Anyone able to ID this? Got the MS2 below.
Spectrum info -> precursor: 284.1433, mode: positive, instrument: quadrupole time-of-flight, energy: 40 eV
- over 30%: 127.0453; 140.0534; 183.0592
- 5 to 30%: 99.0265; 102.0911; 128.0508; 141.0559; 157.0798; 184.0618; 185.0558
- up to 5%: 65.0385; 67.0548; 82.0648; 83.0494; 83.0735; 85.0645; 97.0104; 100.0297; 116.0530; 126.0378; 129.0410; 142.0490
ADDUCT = [M+H]+
NEUTRAL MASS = 283.1354
FORMULA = C13H21N3O2S
RDBE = 5
GROUPS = urea, thiazole
SMILES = Cc1nc(C)c(CCNC(=O)NCC2CCOC2)s1
NAME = 3-[2-(2,4-dimethyl-1,3-thiazol-5-yl)ethyl]-1-[(oxolan-3-yl)methyl]urea
